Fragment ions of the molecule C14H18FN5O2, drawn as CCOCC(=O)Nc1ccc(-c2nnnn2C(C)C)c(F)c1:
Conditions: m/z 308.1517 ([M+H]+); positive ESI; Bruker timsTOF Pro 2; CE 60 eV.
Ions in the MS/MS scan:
90.035 146
102.035 279
111.049 69 C6H6FN+
117.045 216
122.041 154 C7H5FN+
123.047 106 C7H6FN+
129.046 436
136.044 273
137.052 658
138.036 84 C7H5FNO+
149.052 999
192.069 108 C8H7FN5+
CCS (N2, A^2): 175.2
